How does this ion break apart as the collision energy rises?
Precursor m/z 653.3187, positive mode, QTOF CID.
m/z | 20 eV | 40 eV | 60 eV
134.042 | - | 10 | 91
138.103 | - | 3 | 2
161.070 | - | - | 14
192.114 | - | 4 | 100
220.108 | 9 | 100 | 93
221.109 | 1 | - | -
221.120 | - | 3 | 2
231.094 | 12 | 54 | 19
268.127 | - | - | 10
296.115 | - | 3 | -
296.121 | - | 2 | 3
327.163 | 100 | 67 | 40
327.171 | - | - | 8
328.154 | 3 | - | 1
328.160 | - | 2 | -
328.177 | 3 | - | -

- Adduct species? [2M+H]+
- Determine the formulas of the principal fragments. 327.163 C15H21F2N4O2+, 231.094 C10H13F2N2O2+, 220.108 C11H14N3O2+
- Formula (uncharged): C15H20F2N4O2
- Annotated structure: Cc1c(C2C(C(=O)N3CCC(F)(F)C3)CC(=O)N2C)cnn1C
- Compound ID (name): (4S,5S)-4-(3,3-difluoropyrrolidine-1-carbonyl)-5-(1,5-dimethyl-1H-pyrazol-4-yl)-1-methylpyrrolidin-2-one
